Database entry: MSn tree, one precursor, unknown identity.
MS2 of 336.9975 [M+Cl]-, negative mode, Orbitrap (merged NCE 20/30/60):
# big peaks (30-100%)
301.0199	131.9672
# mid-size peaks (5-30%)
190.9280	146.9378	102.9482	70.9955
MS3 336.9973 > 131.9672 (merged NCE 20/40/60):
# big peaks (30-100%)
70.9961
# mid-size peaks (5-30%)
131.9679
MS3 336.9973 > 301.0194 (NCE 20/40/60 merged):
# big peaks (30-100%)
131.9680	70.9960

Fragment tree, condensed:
C15H11Cl2N2OS- -(C11H8ClNO)-> C4H3ClNS-
C15H11Cl2N2OS- -(ClH)-> C15H10ClN2OS-
{"formula": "C15H11ClN2OS", "smiles": "Cc1nc(Cl)sc1C(=O)Nc1ccc2ccccc2c1"}
